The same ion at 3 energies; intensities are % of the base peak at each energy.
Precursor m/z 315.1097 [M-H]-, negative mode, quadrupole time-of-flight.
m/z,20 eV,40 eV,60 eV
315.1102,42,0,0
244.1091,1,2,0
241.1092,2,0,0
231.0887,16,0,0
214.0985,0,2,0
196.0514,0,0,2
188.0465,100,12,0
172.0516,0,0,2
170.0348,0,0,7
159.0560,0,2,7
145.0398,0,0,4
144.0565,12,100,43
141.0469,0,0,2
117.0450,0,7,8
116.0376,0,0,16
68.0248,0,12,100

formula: C15H16N4O4
smiles: O=C(O)CC1CN(C(=O)c2cccc(-n3cncn3)c2)CCO1
